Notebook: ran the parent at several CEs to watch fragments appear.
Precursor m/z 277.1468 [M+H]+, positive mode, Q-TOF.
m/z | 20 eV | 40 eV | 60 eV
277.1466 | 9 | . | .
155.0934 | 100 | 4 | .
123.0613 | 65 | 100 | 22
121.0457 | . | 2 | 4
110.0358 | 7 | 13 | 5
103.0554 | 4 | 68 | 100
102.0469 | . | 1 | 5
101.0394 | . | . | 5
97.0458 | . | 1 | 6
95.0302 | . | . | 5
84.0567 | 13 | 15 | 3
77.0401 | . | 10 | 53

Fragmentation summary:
155.0934 C6H11N4O+; 123.0613 C8H8F+; 110.0358 C4H4N3O+; 84.0567 C3H6N3+
Deduce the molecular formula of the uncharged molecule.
C14H17FN4O
Structural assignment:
CCN(C(=O)Nc1cn[nH]c1)C(C)c1ccc(F)cc1
Identity:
1-ethyl-1-[1-(4-fluorophenyl)ethyl]-3-(1H-pyrazol-4-yl)urea
